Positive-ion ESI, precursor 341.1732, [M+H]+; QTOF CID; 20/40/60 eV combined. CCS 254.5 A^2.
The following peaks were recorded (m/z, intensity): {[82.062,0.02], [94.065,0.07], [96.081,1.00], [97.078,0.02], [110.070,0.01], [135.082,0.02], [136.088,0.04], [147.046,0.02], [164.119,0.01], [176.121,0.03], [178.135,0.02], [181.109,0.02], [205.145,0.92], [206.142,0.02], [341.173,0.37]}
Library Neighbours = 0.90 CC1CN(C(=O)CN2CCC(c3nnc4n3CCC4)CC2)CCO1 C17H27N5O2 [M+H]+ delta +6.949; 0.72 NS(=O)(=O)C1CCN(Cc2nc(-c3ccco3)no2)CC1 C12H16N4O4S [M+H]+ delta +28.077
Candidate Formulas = C17H20N6O2 (+3.4 ppm), C9H21F5N6O2 (+3.8 ppm), C16H24N2O6 (+7.3 ppm); 48 CHNOPSFCl formulas within 10 ppm
Formula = C17H20N6O2
Smiles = C1CC(c2nnc3n2CCC3)CCN1Cc1nc(-c2ccco2)no1
